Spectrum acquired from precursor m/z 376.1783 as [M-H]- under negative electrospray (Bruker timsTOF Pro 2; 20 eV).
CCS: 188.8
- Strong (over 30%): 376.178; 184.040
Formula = C21H23N5O2
Fragments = 184.040 C11H6NO2-
Smiles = O=C(Cc1cc2ccccc2[nH]c1=O)N(C)C1CCCN(c2cccnn2)C1
